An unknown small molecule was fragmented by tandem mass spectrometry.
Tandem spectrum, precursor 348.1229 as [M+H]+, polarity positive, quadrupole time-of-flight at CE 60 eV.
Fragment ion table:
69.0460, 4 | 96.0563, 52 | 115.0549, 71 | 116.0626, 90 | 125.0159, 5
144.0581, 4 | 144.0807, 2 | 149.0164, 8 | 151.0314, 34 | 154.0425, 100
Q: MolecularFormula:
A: C16H18ClN5O2
Q: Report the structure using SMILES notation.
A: CN1C(=O)CC(C(=O)NCc2ncn(C)n2)C1c1cccc(Cl)c1
Q: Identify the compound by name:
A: 2-(3-chlorophenyl)-1-methyl-N-[(1-methyl-1H-1,2,4-triazol-3-yl)methyl]-5-oxopyrrolidine-3-carboxamide
